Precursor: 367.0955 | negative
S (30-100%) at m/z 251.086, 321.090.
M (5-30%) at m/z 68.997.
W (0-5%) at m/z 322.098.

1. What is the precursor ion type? [M+HCOO]-
2. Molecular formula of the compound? C13H17F3N2O2S
3. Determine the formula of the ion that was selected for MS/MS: C14H18F3N2O4S-
4. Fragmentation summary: 321.090 C13H16F3N2O2S-, 251.086 C12H15N2O2S-, 68.997 CF3-
5. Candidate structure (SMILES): O=C(NC1CCN(CC(O)C(F)(F)F)CC1)c1ccsc1
6. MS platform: Bruker timsTOF Pro 2
7. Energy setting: 20/40 eV combined
8. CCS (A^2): 175.4
